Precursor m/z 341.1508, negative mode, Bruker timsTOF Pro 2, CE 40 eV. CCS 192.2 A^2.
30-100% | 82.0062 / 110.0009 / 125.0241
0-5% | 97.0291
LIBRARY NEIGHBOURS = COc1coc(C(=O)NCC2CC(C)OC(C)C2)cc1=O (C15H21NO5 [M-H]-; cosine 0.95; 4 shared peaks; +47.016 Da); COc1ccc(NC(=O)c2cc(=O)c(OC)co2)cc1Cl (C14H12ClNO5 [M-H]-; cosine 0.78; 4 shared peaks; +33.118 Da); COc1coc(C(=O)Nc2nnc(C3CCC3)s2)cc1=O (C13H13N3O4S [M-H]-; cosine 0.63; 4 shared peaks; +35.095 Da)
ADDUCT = [M-H]-
NEUTRAL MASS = 342.1580
FORMULA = C19H22N2O4
SMILES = COc1coc(C(=O)NC2CN(Cc3ccccc3)CC2C)cc1=O
NAME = N-(1-benzyl-4-methylpyrrolidin-3-yl)-5-methoxy-4-oxo-4H-pyran-2-carboxamide
